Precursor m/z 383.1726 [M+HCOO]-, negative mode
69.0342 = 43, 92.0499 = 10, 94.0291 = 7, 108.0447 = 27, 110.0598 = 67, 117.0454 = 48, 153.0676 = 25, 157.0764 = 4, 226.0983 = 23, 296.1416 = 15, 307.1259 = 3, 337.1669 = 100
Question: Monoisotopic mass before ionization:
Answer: 338.1743
Question: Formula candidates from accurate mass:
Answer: C19H22N4O2 (+0.4 ppm), C16H23FN4O3 (-3.0 ppm), C18H27ClN2O2 (-5.1 ppm); 37 CHNOPSFCl formulas within 10 ppm
Question: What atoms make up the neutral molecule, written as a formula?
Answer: C19H22N4O2
Question: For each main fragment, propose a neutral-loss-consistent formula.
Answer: 337.1669 C19H21N4O2-, 296.1416 C17H18N3O2-, 226.0983 C13H12N3O-, 153.0676 C7H9N2O2-, 117.0454 C7H5N2-, 110.0598 C6H8NO-, 108.0447 C6H6NO-, 69.0342 C4H5O-
Question: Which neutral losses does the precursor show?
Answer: CH2O2 (formic acid from the adduct) to 337.1669
Question: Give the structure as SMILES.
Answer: Cc1noc(C)c1CC(=O)NC1CCCN(c2ccccc2C#N)C1
Question: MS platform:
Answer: Bruker timsTOF Pro 2
Question: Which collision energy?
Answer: 40 eV
Question: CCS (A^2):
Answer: 206.4
